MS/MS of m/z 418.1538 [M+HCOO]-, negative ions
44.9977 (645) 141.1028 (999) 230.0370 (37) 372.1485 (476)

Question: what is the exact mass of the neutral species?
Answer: 373.1557
Question: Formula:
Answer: C20H24ClN3O2
Question: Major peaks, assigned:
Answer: 372.1485 C20H23ClN3O2-, 230.0370 C13H9ClNO-, 141.1028 C7H13N2O-
Question: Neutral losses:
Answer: CH2O2 (formic acid from the adduct) to 372.1485
Question: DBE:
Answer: 10
Question: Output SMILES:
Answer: CNC(=O)C1CCCN(C(=O)NC(C)c2ccc(Cl)c3ccccc23)C1
Question: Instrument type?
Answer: Orbitrap ID-X
Question: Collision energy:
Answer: 20% (normalized)
